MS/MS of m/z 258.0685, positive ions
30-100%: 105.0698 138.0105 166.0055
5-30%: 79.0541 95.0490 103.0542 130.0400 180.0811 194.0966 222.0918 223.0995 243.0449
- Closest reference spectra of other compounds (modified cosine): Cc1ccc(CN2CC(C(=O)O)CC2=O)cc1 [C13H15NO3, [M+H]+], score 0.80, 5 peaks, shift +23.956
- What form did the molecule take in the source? [M+H]+
- Monoisotopic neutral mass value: 257.0607
- Formulas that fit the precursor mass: C7H14Cl2FN5 (+0.8 ppm), C8H11F4N3S (+0.9 ppm), C15H12ClNO (+1.9 ppm); 12 CHNOPSFCl formulas within 5 ppm
- Give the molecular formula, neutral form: C15H12ClNO
- How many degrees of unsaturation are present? 10
- Anyone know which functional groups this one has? benzene ring; aryl chloride
- Translate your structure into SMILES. Cc1ccc(C2=Nc3ccc(Cl)cc3OC2)cc1
- Instrument: Orbitrap ID-X
- Collision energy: NCE 60
